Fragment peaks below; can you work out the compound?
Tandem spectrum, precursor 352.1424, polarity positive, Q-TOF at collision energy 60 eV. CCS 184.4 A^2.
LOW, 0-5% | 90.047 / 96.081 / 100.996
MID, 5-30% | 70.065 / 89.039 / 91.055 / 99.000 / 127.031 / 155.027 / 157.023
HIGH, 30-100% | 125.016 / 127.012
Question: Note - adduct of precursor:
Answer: [M+H]+
Question: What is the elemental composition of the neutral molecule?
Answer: C17H22ClN3O3
Question: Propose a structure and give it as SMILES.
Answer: c1(Cl)cccc(OC)c1CNC(=O)C1CC(=O)N(C2CN(C)C2)C1
Question: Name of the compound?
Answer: N-[(2-chloro-6-methoxyphenyl)methyl]-1-(1-methylazetidin-3-yl)-5-oxopyrrolidine-3-carboxamide
